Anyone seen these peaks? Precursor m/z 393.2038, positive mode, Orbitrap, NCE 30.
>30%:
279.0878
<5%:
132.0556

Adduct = [M+H]+
Formula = C21H24N6O2
Fragments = 279.0878 C15H11N4O2+
Smiles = CCN1CCN(C(=O)c2ccc(NC(=O)c3nc(C)nc4[nH]ccc34)cc2)CC1
